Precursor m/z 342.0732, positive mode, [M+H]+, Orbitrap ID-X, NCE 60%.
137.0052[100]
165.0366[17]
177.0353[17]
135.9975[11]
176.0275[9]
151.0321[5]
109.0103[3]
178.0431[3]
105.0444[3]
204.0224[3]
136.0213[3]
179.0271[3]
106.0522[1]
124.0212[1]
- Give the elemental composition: C17H15N3OS2
- Determine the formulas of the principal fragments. 177.0353 C8H7N3S+, 176.0275 C8H6N3S+, 165.0366 C9H9OS+, 137.0052 C7H5OS+, 135.9975 C7H4OS+
- Neutral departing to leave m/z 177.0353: C9H9OS
- Resolved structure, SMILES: CCSc1ccc(C(=O)Nc2nc(-c3cccnc3)cs2)cc1
